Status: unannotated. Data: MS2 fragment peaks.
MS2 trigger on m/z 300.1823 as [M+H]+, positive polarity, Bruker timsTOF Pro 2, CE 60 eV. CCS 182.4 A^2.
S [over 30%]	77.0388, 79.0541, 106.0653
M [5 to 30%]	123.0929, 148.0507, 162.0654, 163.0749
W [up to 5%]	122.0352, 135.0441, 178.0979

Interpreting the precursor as [M+H]+ gives M = 300.1823 - 1.0073, i.e. 299.1750 Da.
Within 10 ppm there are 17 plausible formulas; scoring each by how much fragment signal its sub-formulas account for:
C16H21N5O +1.4 ppm, 100%
C13H22FN5O2 -2.4 ppm, 94%
C14H26N3O2P -4.1 ppm, 94%
Preferred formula C16H21N5O -- +1.4 ppm, RDBE 9, strongest fragment support.
Annotated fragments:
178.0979 C9H12N3O+, loss of C7H10N2
163.0749 C8H9N3O+, loss of C8H13N2
162.0654 C8H8N3O+, loss of C8H14N2
148.0507 C7H6N3O+, loss of C9H16N2
123.0929 C7H11N2+, loss of C9H11N3O
106.0653 C7H8N+, loss of C9H14N4O
77.0388 C6H5+, loss of C10H17N5O
With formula C16H21N5O, the structure that explains the spectrum is N(C(=O)NCc1cccc(C)n1)c1cnc(C(C)(C)C)nc1.
